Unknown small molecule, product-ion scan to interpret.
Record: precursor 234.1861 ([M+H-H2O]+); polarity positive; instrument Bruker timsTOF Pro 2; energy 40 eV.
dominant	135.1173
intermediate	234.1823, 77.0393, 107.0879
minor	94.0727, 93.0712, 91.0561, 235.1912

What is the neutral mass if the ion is [M+H-H2O]+? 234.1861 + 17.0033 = 251.1894 Da.
5 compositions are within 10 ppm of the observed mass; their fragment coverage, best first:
C15H25NO2 +3.4 ppm, 90%
C8H22FN7O +9.6 ppm, 78%
C12H26FNO3 -1.1 ppm, 9%
best_formula=C15H25NO2 ppm_error=+3.4 rdbe=4
Interpreting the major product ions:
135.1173 C10H15+, loss of C5H9NO
93.0712 C7H9+, loss of C8H15NO
Product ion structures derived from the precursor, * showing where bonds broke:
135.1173 *C12CC3CC(CC(C3)C1)C2
Answer: C15H25NO2, O=C(CC12CC3CC(CC(C3)C1)C2)NCCCO
